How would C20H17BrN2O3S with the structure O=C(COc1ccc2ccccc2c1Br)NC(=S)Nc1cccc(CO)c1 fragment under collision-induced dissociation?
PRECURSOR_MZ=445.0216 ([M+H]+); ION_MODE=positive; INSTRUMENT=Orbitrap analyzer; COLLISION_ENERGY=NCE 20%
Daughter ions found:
106.0647 334 C7H8N+
124.0752 362 C7H10NO+
148.0211 156 C8H6NS+
205.0426 411 C10H9N2OS+
223.0531 259 C10H11N2O2S+
234.9749 376
279.9962 999 C12H11BrNO2+
427.0109 321 C20H16BrN2O2S+
